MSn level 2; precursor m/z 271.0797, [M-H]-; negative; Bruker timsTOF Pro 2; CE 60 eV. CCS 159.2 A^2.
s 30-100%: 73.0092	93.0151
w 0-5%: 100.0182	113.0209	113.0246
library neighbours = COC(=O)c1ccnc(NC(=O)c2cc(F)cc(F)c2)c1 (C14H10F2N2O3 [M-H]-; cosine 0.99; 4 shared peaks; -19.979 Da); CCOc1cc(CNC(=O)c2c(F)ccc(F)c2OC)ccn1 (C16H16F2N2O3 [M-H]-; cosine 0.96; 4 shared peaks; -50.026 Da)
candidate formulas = C6H14F2N6O2S (+1.0 ppm), C14H10F2N4 (-1.4 ppm), C10H22Cl2N2S (-4.0 ppm), C8H21ClN4S2 (-9.7 ppm); 36 CHNOPSFCl formulas within 10 ppm
formula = C14H10F2N4
precursor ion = C14H9F2N4-
smiles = Fc1ccc(CNc2ccc3nccnc3n2)c(F)c1
